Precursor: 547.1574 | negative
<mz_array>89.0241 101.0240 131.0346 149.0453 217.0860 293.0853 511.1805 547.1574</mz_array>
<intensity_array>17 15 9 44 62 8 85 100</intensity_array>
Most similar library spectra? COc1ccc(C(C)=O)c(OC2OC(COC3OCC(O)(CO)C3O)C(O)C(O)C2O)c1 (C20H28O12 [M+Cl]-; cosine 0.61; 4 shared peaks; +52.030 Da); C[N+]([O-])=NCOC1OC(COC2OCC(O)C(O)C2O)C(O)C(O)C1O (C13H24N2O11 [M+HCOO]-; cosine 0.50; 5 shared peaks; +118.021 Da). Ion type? [M+Cl]-. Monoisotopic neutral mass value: 512.1894. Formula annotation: C24H32O12. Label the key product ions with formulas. 511.1805 C24H31O12-, 217.0860 C13H13O3-, 149.0453 C5H9O5-, 101.0240 C4H5O3-, 89.0241 C3H5O3-. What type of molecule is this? Organooxygen compounds / Carbohydrates and carbohydrate conjugates. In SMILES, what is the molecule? C=C(COC1OC(COC2OCC(O)(CO)C2O)C(O)C(O)C1O)C1Cc2cc(C(C)=O)ccc2O1. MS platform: Orbitrap ID-X. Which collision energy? NCE 20.
